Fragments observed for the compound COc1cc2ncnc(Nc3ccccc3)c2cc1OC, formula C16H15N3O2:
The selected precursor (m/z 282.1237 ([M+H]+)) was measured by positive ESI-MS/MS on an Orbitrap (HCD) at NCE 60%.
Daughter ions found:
strong (> 30 %): [266.0930 [C15H12N3O2+]]
medium (5–30 %): [208.0874 [C13H10N3+] / 221.0953 / 236.0825 [C14H10N3O+] / 237.0903 / 238.0981 [C14H12N3O+]]
weak (≤ 5 %): [220.0877 [C14H10N3+] / 248.0825 [C15H10N3O+] / 264.0775 / 267.1008 [C15H13N3O2+] / 282.1250 [C16H16N3O2+]]
